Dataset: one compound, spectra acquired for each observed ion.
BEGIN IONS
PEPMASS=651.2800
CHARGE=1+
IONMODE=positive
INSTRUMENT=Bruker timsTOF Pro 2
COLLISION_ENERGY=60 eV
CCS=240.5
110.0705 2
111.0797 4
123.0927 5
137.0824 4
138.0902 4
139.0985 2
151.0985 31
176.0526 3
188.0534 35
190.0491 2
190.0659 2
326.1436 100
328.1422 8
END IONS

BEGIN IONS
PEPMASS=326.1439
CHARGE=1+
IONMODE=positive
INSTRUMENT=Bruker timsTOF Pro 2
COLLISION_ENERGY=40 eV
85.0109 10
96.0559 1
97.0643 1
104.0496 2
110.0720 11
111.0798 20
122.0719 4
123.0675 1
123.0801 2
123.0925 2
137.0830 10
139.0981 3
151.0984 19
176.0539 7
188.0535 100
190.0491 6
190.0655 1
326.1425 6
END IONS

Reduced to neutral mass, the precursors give 325.1364 from 651.2800 as [2M+H]+; 325.1366 from 326.1439 as [M+H]+.
What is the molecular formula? C17H19N5S. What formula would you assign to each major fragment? from the [2M+H]+ precursor, 326.1436 C17H20N5S+; 188.0534 C11H10NS+; 151.0985 C7H11N4+; 137.0824 C6H9N4+; 111.0797 C5H9N3+. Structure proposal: Cc1nc(-c2ccccc2)sc1CN1CCn2c(C)nnc2C1. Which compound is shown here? 4-methyl-5-({3-methyl-5H,6H,7H,8H-[1,2,4]triazolo[4,3-a]pyrazin-7-yl}methyl)-2-phenyl-1,3-thiazole.
